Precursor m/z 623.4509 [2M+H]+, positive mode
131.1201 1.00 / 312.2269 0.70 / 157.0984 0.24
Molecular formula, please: C16H29N3O3. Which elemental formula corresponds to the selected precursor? C32H59N6O6+. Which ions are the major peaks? 312.2269 C16H30N3O3+, 157.0984 C7H13N2O2+. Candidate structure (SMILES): CCCNC(=O)CCNC(=O)NC1CCCC12CCOCC2. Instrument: Bruker timsTOF Pro 2. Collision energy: 40 eV. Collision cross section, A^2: 249.5.
